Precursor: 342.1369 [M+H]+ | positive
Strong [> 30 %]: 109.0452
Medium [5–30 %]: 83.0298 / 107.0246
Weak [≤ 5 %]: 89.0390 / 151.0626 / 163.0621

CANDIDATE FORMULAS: C17H16FN5O2 (+2.4 ppm), C10H24N5O4PS (+2.8 ppm), C9H17F6N5O2 (+2.9 ppm); 54 CHNOPSFCl formulas within 10 ppm
FORMULA: C17H16FN5O2
SMILES: c1(F)ccc(CN2CCC(Nc3ncnc4onc(C)c34)C2=O)cc1
INSTRUMENT: Bruker timsTOF Pro 2
COLLISION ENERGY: 60 eV
CCS: 180.9
